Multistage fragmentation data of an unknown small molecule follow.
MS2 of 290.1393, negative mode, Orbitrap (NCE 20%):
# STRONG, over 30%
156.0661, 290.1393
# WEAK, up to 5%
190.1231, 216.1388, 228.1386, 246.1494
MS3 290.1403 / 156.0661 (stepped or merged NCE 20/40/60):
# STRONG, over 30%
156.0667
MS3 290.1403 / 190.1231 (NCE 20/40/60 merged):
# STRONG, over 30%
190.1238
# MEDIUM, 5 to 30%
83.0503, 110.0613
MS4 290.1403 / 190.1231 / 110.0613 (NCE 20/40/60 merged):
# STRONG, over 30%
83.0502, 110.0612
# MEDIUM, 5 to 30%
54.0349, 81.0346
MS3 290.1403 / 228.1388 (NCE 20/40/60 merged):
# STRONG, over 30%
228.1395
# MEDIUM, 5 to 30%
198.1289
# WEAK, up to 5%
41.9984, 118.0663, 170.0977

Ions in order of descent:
C16H20NO4-, minus C9H10O gives C7H10NO3-
C16H20NO4-, minus C4H4O3 gives C12H16NO-, minus C6H8 gives C6H8NO-
C16H20NO4-, minus CH2O3 gives C15H18NO-
{"adduct": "[M-H]-", "formula": "C16H21NO4", "smiles": "C1C2C=CC(CC2)C1C(=O)N1C(C(=O)O)CC2OCCC21"}
